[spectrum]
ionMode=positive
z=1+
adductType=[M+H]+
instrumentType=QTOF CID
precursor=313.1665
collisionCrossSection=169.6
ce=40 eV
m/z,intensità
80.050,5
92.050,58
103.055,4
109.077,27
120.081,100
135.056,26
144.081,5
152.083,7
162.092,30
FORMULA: C17H20N4O2
SMILES: CC(=O)Nc1cccc(C(C)NC(=O)NCc2cccnc2)c1
